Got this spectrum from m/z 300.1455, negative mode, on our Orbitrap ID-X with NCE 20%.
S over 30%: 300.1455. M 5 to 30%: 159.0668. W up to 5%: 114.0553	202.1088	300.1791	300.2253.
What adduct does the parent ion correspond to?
[M-H]-
Possible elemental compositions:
C11H24FNO7 (-3.0 ppm), C9H24ClN5O4 (+3.6 ppm), C15H19N5O2 (-3.6 ppm), C13H18F3N5 (+4.5 ppm); 13 CHNOPSFCl formulas within 5 ppm
From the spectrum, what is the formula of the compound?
C15H19N5O2
Elemental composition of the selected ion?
C15H18N5O2-
Output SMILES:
O=C(NCCNc1cc(-n2cccc2)ncn1)C1CCCO1
